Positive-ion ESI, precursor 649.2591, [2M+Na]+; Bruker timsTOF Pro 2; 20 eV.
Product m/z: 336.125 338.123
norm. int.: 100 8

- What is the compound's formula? C15H23NO4S
- Deduce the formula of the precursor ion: C30H46N2NaO8S2+
